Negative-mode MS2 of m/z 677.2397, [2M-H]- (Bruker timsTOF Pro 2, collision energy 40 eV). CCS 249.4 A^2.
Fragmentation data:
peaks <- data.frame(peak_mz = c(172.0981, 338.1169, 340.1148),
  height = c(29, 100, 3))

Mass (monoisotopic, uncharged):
339.1237
Deduce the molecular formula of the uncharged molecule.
C17H22ClNO4
Fragment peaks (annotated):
338.1169 C17H21ClNO4-; 172.0981 C8H14NO3-
Identify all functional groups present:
carboxylic acid; amide; benzene ring; aryl chloride
Deduced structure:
Cc1cccc(CC(=O)NCC(C(=O)O)C2CCOCC2)c1Cl
